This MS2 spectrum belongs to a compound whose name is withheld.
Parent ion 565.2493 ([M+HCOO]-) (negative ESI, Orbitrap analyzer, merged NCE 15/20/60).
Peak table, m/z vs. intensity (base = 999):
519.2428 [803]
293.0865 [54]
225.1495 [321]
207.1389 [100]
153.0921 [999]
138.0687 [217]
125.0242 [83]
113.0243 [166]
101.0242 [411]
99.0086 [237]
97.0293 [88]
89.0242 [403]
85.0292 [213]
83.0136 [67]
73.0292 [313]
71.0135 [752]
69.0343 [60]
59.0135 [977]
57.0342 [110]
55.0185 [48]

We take [M+HCOO]-, so the intact neutral weighs 565.2493 - 44.9982 = 520.2511 Da.
Q: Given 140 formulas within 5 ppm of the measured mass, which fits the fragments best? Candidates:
C30H42Cl2O3 0.0 ppm, 100%
C27H30F2N8O +0.1 ppm, 100%
C29H42ClO4P +0.3 ppm, 100%
C21H32N10O6 +0.9 ppm, 100%
C24H40O12 -1.7 ppm, 100%
Fragment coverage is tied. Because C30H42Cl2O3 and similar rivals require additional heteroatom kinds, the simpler C24H40O12 is chosen (-1.7 ppm; RDBE 5).
Product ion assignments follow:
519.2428 C24H39O12-, loss of formic acid from the adduct (CH2O2)
225.1495 C13H21O3-, loss of C12H20O11
153.0921 C9H13O2-, loss of C16H28O12
101.0242 C4H5O3-, loss of C21H36O11
99.0086 C4H3O3-, loss of C21H38O11
89.0242 C3H5O3-, loss of C22H36O11
73.0292 C3H5O2-, loss of C22H36O12
71.0135 C3H3O2-, loss of C22H38O12
59.0135 C2H3O2-, loss of C23H38O12; acetate or sugar cross-ring ion
Predicted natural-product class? Terpenoids > Apocarotenoids
Structure: CC(C=CC1(O)C(C)CC(=O)CC1(C)C)OC1OC(COC2OCC(O)C(O)C2O)C(O)C(O)C1O (C24H40O12).
Exact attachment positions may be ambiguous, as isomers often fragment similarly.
